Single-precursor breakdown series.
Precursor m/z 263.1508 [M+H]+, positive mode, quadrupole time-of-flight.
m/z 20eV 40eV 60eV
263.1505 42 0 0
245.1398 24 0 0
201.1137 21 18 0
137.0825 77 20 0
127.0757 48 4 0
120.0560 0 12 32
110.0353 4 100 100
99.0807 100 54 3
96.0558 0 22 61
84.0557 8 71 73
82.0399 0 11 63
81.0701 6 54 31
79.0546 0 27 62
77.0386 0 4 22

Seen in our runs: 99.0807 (C6H11O+) tops the low-energy scan, 110.0353 (C4H4N3O+) tops the high-energy scan.
{"fragments": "245.1398 C13H17N4O+, 201.1137 C11H13N4+, 137.0825 C6H9N4+, 127.0757 C7H11O2+, 120.0560 C6H6N3+, 110.0353 C4H4N3O+, 99.0807 C6H11O+, 96.0558 C4H6N3+", "formula": "C13H18N4O2", "smiles": "C(#N)CCn1ccc(NC(=O)C2CCCOC2C)n1"}
